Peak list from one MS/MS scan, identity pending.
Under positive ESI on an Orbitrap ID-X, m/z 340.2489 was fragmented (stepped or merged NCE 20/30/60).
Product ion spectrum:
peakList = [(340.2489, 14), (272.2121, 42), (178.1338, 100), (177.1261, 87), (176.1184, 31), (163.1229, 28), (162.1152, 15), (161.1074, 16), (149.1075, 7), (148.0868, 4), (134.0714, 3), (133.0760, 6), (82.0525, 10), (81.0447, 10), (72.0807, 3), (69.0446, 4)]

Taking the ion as [M+H]+, the neutral mass is 340.2489 - 1.0073 = 339.2416 Da.
6 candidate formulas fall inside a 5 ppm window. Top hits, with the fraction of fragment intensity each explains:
C12H33N7O2S -0.1 ppm, 1%
C16H34FNO5 -1.4 ppm, 1%
C19H33NO4 +2.0 ppm, 1%
C20H29N5 -2.0 ppm, 100%
C14H34ClN5O2 +4.5 ppm, 1%
Anyone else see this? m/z 178.1338 fits C10H16N3+ from C20H29N5 but nothing from C19H33NO4.
Best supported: C20H29N5, mass error -2.0 ppm, RDBE 9.
Major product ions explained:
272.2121 C17H26N3+, loss of C3H4N2
178.1338 C10H16N3+, loss of C10H14N2
177.1261 C10H15N3+, loss of C10H15N2
176.1184 C10H14N3+, loss of C10H16N2
163.1229 C10H15N2+, loss of C10H15N3
162.1152 C10H14N2+, loss of C10H16N3
161.1074 C10H13N2+, loss of C10H17N3
Matched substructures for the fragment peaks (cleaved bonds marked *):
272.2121 *C(NCc1ccnc(N2CCCC2)c1)C1CCCCC1
178.1338 *NC(c1ncc[nH]1)C1CCCCC1
176.1184 *NCc1ccnc(N2CCCC2)c1
163.1229 *C(c1ncc[nH]1)C1CCCCC1
Correct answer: c1cc(CNC(c2ncc[nH]2)C2CCCCC2)cc(N2CCCC2)n1 with formula C20H29N5
